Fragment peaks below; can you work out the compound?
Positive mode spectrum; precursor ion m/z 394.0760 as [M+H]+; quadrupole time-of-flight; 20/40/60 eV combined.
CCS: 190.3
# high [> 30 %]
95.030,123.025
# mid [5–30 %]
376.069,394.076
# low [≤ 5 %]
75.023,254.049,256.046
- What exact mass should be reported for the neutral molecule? 393.0680
- What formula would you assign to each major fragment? 123.025 C7H4FO+; 95.030 C6H4F+; 75.023 C6H3+
- Seeing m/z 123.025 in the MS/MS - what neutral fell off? C14H10ClN3O
- Which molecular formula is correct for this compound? C21H13ClFN3O2
- Can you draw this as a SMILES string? O=C(Nc1ccc(Cl)cc1-c1nc2ccccc2nc1O)c1cccc(F)c1
- Identify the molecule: N-[4-chloro-2-(3-hydroxyquinoxalin-2-yl)phenyl]-3-fluorobenzamide
